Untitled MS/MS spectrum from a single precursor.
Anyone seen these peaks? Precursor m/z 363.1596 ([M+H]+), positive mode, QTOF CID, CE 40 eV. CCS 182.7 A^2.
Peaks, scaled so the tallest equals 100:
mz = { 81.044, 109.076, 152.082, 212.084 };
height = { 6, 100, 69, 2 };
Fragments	152.082 C7H10N3O+; 109.076 C6H9N2+; 81.044 C4H5N2+
Formula	C18H23ClN4O2
Rdbe	9
Smiles	C1COC(c2cccc(Cl)c2)C(C)N1C(=O)NCc1nccn1CC
Name	rac-(2R,3R)-2-(3-chlorophenyl)-N-[(1-ethyl-1H-imidazol-2-yl)methyl]-3-methylmorpholine-4-carboxamide
